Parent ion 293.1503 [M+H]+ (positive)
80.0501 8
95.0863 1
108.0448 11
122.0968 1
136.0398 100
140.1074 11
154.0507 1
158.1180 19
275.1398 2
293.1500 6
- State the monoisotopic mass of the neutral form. 292.1423
- Possible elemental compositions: C12H21FN2O5 (-1.5 ppm), C15H20N2O4 (+2.5 ppm), C13H25O5P (-3.2 ppm), C15H20F4O (-6.9 ppm), C12H24N2O4S (-9.1 ppm); 24 CHNOPSFCl formulas within 10 ppm
- Deduce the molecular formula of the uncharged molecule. C15H20N2O4
- Annotate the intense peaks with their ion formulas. 158.1180 C8H16NO2+; 140.1074 C8H14NO+; 136.0398 C7H6NO2+
- In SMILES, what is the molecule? Cc1ccc(C(=O)N2CCCCC2CCC(=O)O)c(=O)[nH]1
- Library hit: 3-[1-(6-methyl-2-oxo-1,2-dihydropyridine-3-carbonyl)piperidin-2-yl]propanoic acid
- Instrument: Bruker timsTOF Pro 2
- CE: 20/40/60 eV combined
- CCS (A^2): 164.9
